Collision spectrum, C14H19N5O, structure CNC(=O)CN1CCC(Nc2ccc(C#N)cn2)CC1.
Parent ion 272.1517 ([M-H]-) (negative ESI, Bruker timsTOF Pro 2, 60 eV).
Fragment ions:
* 90.0334 : 3 = C6H4N-
* 91.0305 : 82 = C5H3N2-
* 103.0308 : 4 = C6H3N2-
* 116.0252 : 17 = C6H2N3-
* 117.0458 : 95 = C7H5N2-
* 118.0415 : 100 = C6H4N3-
* 144.0565 : 23 = C8H6N3-
